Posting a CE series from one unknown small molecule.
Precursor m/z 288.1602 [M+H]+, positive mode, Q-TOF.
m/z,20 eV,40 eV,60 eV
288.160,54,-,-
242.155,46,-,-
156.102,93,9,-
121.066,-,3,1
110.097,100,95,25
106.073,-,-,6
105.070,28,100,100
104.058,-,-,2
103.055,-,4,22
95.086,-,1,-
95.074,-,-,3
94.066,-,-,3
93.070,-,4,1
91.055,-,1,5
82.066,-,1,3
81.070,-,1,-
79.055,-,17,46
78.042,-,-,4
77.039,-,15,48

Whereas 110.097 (C7H12N+) is the most intense fragment under gentle conditions, 105.070 (C8H9+) prevails under harsh ones.
1. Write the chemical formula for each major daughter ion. 242.155 C16H20NO+, 156.102 C8H14NO2+, 110.097 C7H12N+, 105.070 C8H9+, 103.055 C8H7+, 79.055 C6H7+, 77.039 C6H5+
2. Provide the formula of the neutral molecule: C17H21NO3
3. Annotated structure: Cc1ccccc1CC(=O)N1CC2(CCCC2)C1C(=O)O
